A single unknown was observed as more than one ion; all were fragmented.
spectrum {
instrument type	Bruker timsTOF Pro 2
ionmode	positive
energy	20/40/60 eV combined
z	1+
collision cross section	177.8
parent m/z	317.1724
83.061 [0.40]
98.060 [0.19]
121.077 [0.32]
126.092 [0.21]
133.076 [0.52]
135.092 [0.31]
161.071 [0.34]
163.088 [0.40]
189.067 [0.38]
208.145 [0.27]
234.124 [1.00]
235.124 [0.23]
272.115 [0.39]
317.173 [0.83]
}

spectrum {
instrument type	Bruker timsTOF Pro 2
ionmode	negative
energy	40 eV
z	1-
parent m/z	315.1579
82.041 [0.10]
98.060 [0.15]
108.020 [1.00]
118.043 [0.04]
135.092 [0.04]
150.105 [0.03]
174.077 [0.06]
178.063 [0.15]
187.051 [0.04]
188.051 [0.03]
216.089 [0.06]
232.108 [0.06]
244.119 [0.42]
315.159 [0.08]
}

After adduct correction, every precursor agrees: 316.1651 from 317.1724 as [M+H]+; 316.1652 from 315.1579 as [M-H]-.
1. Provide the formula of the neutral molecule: C15H20N6O2
2. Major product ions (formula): from the [M-H]- precursor, 244.119 C12H14N5O-; 178.063 C8H8N3O2-; 108.020 C4H2N3O-; 98.060 C5H8NO-; 82.041 C3H4N3-
3. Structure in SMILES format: O=C1CCC(C(=O)Nc2cn[nH]c2)C(c2nccn2C)N1CC
4. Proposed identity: (2S,3S)-1-ethyl-2-(1-methyl-1H-imidazol-2-yl)-6-oxo-N-(1H-pyrazol-4-yl)piperidine-3-carboxamide
